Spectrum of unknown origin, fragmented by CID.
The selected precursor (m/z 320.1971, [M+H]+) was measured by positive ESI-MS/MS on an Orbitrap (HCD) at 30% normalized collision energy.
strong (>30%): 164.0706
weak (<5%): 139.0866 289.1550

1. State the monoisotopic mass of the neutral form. 319.1896
2. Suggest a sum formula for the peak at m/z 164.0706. C9H10NO2+
3. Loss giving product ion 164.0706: C8H16N2O
4. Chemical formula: C17H25N3O3
5. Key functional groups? amide, pyridine
6. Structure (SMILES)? CCc1cc(C(=O)N(CC(=O)NC)CC2CCC2)cn(C)c1=O
7. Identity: 2-[N-(cyclobutylmethyl)-1-(5-ethyl-1-methyl-6-oxo-1,6-dihydropyridin-3-yl)formamido]-N-methylacetamide
